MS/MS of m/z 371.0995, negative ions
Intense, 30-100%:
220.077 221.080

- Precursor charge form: [M+Cl]-
- Which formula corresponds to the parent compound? C20H20N2OS
- Instrument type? Orbitrap ID-X
- Energy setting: NCE 20
